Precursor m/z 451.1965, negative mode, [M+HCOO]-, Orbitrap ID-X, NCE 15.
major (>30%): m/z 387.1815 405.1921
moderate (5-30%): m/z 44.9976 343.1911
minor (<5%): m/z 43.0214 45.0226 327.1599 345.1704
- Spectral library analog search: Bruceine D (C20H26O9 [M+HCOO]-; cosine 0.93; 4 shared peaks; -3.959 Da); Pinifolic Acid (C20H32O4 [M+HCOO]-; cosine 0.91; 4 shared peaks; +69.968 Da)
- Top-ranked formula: C22H30O7
- Annotated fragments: 405.1921 C22H29O7-, 387.1815 C22H27O6-, 44.9976 CHO2-
- What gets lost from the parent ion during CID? CH2O2 (formic acid from the adduct) to 405.1921
- Classify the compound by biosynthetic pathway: Terpenoids / Diterpenoids
- Predicted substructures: ester; ketone; alcohol
- Top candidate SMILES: C=C1C(=O)C23C(O)C1CCC2C12COC3(O)C(O)C1C(C)(C)CCC2OC(C)=O
- Identify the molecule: Lasiokaurin
- Which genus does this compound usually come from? Isodon
